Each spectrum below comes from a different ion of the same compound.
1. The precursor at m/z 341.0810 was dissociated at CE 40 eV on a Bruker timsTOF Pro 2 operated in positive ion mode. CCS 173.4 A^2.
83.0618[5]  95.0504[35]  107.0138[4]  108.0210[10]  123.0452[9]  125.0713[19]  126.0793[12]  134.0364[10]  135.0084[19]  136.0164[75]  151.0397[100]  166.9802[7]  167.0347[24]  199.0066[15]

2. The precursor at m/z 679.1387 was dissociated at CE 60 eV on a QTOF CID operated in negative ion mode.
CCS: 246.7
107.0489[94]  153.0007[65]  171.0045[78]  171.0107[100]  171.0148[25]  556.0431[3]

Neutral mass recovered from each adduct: 340.0737 from 341.0810 as [M+H]+; 340.0730 from 679.1387 as [2M-H]-.
{"formula": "C14H16N2O6S", "fragments": "from the [M+H]+ precursor, 199.0066 C8H7O4S+, 151.0397 C8H7O3+, 135.0084 C7H3O3+, 125.0713 C6H9N2O+, 95.0504 C6H7O+", "smiles": "CCc1noc(C)c1NS(=O)(=O)c1ccc(OC)c(C(=O)O)c1"}
